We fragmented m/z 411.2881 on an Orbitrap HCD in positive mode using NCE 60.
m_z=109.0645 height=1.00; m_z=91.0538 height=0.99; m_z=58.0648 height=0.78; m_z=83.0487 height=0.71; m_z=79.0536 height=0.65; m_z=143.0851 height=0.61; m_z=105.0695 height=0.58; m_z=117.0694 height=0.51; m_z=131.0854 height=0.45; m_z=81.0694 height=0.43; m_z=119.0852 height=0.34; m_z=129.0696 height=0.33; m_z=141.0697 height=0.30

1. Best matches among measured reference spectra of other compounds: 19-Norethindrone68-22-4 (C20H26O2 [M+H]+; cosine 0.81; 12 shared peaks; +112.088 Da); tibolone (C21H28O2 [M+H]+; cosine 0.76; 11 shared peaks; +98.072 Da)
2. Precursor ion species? [M+H]+
3. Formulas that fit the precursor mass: C22H38F4O2 (+0.1 ppm), C22H39ClN4O (-1.0 ppm), C17H36F2N6O3 (-2.1 ppm), C27H38O3 (-3.1 ppm), C23H42N2S2 (+4.6 ppm); 19 CHNOPSFCl formulas within 5 ppm
4. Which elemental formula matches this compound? C27H38O3
5. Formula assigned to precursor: C27H39O3+
6. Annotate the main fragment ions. 143.0851 C11H11+, 109.0645 C7H9O+, 91.0538 C7H7+, 83.0487 C5H7O+, 79.0536 C6H7+
7. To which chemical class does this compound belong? Steroids and steroid derivatives / Steroid esters
8. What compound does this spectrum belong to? norethisteroneenanthate
9. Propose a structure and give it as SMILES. C#CC1(OC(=O)CCCCCC)CCC2C3CCC4=CC(=O)CCC4C3CCC21C
